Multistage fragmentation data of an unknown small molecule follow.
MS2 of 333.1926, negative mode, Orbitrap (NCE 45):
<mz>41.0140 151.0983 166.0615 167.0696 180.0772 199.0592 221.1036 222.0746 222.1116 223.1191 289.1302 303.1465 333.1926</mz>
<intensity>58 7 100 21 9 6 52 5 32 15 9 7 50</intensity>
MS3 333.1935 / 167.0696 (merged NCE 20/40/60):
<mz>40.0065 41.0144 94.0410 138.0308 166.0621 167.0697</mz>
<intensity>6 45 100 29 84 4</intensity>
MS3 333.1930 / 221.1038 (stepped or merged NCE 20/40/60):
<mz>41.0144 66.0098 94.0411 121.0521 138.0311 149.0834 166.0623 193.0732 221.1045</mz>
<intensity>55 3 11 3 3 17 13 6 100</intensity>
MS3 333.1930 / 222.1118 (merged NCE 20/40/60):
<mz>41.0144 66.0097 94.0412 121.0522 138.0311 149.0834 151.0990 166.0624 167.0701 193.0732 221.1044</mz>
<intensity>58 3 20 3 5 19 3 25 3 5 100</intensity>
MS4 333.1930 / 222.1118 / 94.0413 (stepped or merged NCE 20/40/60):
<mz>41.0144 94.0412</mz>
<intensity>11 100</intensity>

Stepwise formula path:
C17H25N4O3-, minus C10H16NO gives C7H9N3O2-
C17H25N4O3-, minus C7H12O gives C10H13N4O2-
C17H25N4O3-, minus C7H11O gives C10H14N4O2-, minus C6H10NO2 gives C4H4N3-
ADDUCT: [M-H]-
FORMULA: C17H26N4O3
SMILES: C=CC(C)(CC)C(=O)N1CCC(c2nc(C(=O)OCC)n[nH]2)CC1
